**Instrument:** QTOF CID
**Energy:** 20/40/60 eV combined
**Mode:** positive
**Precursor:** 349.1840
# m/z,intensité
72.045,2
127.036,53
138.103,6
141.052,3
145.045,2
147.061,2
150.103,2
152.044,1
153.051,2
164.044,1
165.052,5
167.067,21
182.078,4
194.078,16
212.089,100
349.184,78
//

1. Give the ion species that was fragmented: [M+H]+
2. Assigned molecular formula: C18H22F2N4O
3. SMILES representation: c12nnc(CN3CC(O)CC3c3cc(F)ccc3F)n1CCCCC2
